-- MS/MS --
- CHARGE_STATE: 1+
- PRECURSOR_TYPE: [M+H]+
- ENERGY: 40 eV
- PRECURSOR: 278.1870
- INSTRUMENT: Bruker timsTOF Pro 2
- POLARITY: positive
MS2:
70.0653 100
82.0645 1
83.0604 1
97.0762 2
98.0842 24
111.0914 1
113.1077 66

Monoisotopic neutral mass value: 277.1790
Key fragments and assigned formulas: 113.1077 C6H13N2+, 98.0842 C5H10N2+, 70.0653 C4H8N+
Formula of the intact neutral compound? C15H23N3O2
Output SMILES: C(=O)(CN1CCN(C)CC1)Nc1ccc(OCC)cc1
